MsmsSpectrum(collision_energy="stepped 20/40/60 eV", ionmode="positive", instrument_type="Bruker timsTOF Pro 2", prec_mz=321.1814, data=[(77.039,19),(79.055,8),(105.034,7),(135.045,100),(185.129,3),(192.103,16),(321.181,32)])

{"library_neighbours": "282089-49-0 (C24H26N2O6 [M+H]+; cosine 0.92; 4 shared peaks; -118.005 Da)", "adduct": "[M+H]+", "neutral_mass": "320.1736", "candidate_formulas": "C10H24N8O2S (-0.5 ppm), C17H24N2O4 (+1.6 ppm), C15H21FN6O (-6.1 ppm), C17H27ClF2O (+7.1 ppm), C16H27F2O2P (+7.7 ppm); 27 CHNOPSFCl formulas within 10 ppm", "formula": "C17H24N2O4", "groups": "amide, tertiary amine, benzene ring", "smiles": "CCN(CC(=O)NCC1CCCO1)Cc1cccc2c1OCO2"}
